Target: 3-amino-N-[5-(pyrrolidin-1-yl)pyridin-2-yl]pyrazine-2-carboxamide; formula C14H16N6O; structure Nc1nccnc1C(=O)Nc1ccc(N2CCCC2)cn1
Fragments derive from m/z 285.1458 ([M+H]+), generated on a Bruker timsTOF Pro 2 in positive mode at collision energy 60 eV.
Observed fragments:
5–30 % at m/z 67.030,78.034 [C5H4N+],80.050 [C5H6N+],105.045 [C6H5N2+],119.061 [C7H7N2+],120.056 [C6H6N3+],120.081,121.078 [C7H9N2+],130.066 [C9H8N+],132.069 [C8H8N2+],164.118 [C9H14N3+].
> 30 % at m/z 94.040 [C4H4N3+],95.061 [C5H7N2+],96.068,147.092 [C9H11N2+],162.103 [C9H12N3+].
